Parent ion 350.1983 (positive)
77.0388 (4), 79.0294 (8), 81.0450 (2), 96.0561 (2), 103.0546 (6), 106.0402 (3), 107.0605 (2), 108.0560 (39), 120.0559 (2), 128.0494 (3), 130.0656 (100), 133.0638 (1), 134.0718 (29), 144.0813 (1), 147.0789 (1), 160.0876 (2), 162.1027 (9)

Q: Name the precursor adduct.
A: [M+H]+
Q: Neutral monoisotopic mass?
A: 349.1903
Q: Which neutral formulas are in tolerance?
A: C20H23N5O (+2.2 ppm), C16H31NO5S (-3.6 ppm), C15H29FN3O3P (-5.8 ppm), C17H29F2NO2S (+6.6 ppm), C11H26F3N5O4 (-7.6 ppm); 29 CHNOPSFCl formulas within 10 ppm
Q: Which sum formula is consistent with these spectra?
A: C20H23N5O
Q: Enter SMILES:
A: O=C(CCc1c[nH]c2ccccc12)NC1CCN(c2ncccn2)CC1
Q: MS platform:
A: Bruker timsTOF Pro 2
Q: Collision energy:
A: 60 eV
Q: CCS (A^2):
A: 173.5
